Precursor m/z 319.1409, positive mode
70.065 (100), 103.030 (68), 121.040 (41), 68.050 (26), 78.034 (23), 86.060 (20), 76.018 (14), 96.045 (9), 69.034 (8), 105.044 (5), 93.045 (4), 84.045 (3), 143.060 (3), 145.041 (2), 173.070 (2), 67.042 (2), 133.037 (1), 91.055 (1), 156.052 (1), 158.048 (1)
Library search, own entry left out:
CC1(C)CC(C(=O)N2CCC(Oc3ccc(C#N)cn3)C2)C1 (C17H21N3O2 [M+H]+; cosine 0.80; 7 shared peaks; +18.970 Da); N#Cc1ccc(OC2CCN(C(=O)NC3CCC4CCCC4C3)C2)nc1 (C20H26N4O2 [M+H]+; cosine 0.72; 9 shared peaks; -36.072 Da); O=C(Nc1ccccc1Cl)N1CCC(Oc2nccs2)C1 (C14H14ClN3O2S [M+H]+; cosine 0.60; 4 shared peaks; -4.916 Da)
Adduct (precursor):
[M+H]+
Candidate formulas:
C15H18N4O4 (+2.6 ppm), C14H23ClN2O4 (-3.2 ppm), C13H23FN4S2 (-3.8 ppm), C15H18F4N2O (-6.0 ppm); 43 CHNOPSFCl formulas within 10 ppm
Which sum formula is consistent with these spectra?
C15H18N4O4
Enter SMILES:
N#Cc1ccc(OC2CCN(C(=O)NCCCC(=O)O)C2)nc1
MS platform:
Bruker timsTOF Pro 2
CE:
60 eV
Collision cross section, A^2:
182.5
